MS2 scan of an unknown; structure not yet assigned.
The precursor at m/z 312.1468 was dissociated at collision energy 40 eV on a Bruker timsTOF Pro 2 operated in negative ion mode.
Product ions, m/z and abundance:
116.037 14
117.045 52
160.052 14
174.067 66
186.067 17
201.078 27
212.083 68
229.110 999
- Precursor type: [M-H]-
- Which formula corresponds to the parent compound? C16H19N5O2
- Translate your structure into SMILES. O=C(NC1CC1)NC1CCN(C(=O)c2cccc3[nH]cnc23)C1
- Compound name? 1-[1-(1H-1,3-benzodiazole-4-carbonyl)pyrrolidin-3-yl]-3-cyclopropylurea
